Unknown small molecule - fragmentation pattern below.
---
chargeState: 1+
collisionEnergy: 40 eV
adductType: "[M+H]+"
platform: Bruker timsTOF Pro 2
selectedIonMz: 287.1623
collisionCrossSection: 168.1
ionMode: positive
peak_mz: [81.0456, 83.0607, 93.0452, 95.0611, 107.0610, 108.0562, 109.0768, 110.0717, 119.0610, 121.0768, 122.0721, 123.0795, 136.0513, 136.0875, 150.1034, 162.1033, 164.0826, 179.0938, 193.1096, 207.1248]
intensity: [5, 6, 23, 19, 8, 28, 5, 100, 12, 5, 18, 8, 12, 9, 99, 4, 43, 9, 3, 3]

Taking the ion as [M+H]+, the neutral mass is 287.1623 - 1.0073 = 286.1550 Da.
Exam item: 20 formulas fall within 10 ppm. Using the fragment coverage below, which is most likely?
C11H19FN6O2 -1.1 ppm, 100%
C14H18N6O +2.8 ppm, 100%
C12H23N4O2P -2.9 ppm, 100%
C11H22N6OS -8.9 ppm, 100%
Equal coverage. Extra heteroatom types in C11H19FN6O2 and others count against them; C14H18N6O stands (+2.8 ppm, RDBE 9).
Formulas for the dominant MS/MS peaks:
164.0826 C8H10N3O+, loss of C6H9N3
150.1034 C8H12N3+, loss of C6H7N3O
136.0513 C6H6N3O+, loss of C8H13N3
122.0721 C6H8N3+, loss of C8H11N3O
119.0610 C7H7N2+, loss of C7H12N4O
110.0717 C5H8N3+, loss of C9H11N3O
108.0562 C5H6N3+, loss of C9H13N3O
95.0611 C5H7N2+, loss of C9H12N4O
93.0452 C5H5N2+, loss of C9H14N4O
Fragments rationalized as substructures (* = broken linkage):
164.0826 *C1CCN(c2cnn(C)c2)C1=O
150.1034 *CC(*)N(C)Cc1cnccn1
136.0513 *CN(C(*)=O)c1cnn(C)c1
122.0721 *N(C)Cc1cnccn1
The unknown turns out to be 1-(1-methyl-1H-pyrazol-4-yl)-3-{methyl[(pyrazin-2-yl)methyl]amino}pyrrolidin-2-one; its formula is C14H18N6O and its SMILES is c1cncc(CN(C)C2CCN(c3cnn(C)c3)C2=O)n1.
Stereochemistry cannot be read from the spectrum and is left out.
